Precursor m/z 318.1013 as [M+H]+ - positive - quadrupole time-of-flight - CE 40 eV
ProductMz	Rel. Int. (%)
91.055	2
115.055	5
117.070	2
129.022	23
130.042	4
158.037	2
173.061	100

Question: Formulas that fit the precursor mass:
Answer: C16H16ClN3O2 (+2.9 ppm), C9H10F3N9O (-6.4 ppm), C10H23NO6S2 (-8.4 ppm); 55 CHNOPSFCl formulas within 10 ppm
Question: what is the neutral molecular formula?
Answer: C16H16ClN3O2
Question: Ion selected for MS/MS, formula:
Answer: C16H17ClN3O2+
Question: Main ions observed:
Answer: 173.061 C11H9O2+, 129.022 C5H6ClN2+, 115.055 C9H7+
Question: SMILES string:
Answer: CCc1ccc2occ(C(=O)NCc3nn(C)cc3Cl)c2c1
